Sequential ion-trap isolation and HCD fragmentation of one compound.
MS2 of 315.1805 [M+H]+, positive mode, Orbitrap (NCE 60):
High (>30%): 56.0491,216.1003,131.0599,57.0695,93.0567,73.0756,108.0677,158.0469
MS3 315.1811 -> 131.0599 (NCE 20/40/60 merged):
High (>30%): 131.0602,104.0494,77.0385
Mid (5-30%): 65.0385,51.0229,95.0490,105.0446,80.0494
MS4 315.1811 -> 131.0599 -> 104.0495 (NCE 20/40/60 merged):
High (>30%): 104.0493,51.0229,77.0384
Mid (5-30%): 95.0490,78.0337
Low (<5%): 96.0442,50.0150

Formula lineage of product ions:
C17H23N4O2+ -(C9H16N2O2)-> C8H7N2+ -(CHN)-> C7H6N+
Composition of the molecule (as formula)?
C17H22N4O2
Candidate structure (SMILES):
COc1cc(Nc2ccc(NC(=O)CC(C)C)cc2)nc(C)n1
